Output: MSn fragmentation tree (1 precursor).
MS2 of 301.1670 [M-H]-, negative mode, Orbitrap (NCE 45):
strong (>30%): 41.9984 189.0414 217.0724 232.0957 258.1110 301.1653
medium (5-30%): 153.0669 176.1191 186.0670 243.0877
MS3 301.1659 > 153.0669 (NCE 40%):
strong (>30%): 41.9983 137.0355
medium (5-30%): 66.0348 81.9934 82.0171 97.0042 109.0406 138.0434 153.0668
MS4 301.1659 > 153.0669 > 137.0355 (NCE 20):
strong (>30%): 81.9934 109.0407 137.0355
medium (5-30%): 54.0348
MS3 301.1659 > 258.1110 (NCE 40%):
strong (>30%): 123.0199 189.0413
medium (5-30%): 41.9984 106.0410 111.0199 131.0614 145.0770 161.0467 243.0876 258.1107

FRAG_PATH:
C16H21N4O2- -(C9H12N2)-> C7H9N2O2- -(CH4)-> C6H5N2O2-
C16H21N4O2- -(C3H7)-> C13H14N4O2-
formula	C16H22N4O2
np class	Alkaloids / Histidine alkaloids
smiles	C=CC(C)(C)c1[nH]cnc1C=C1NC(=O)C(C(C)C)NC1=O
name	Aurantiamine
main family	Trichocomaceae
